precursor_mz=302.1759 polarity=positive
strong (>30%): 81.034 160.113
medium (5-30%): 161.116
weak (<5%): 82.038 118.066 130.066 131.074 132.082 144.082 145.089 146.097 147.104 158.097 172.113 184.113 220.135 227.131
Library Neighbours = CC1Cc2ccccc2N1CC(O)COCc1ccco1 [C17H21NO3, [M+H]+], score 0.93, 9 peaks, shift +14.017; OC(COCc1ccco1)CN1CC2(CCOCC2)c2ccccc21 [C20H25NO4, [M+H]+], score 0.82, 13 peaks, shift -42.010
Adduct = [M+H]+
Candidate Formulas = C13H26F3NOS (-0.3 ppm), C18H23NO3 (+2.8 ppm), C8H24FN7O2S (-3.3 ppm), C12H24N5O2P (+6.2 ppm), C13H23F4NO2 (+7.1 ppm); 17 CHNOPSFCl formulas within 10 ppm
Formula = C18H23NO3
Smiles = OC(COCc1ccco1)CN1CCCCc2ccccc21
Name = 1-[(furan-2-yl)methoxy]-3-(2,3,4,5-tetrahydro-1H-1-benzazepin-1-yl)propan-2-ol
Instrument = Bruker timsTOF Pro 2
Collision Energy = 40 eV
Ccs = 169.1
